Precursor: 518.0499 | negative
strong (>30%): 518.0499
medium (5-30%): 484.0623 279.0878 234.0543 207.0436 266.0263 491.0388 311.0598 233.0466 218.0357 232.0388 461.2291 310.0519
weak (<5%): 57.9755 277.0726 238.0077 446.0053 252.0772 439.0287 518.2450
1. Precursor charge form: [M-H]-
2. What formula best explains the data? C25H18ClN5O2S2
3. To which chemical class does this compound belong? Pyridines and derivatives / Phenylpyridines
4. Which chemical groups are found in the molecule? alcohol, nitrile, thioether, benzene ring, pyridine, thiazole, aryl chloride
5. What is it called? Capadenoson
6. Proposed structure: c1sc(-c2ccc(Cl)cc2)nc1CSc1nc(N)c(C#N)c(-c2ccc(OCCO)cc2)c1C#N
7. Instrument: Orbitrap ID-X
8. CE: NCE 20/30/60 merged
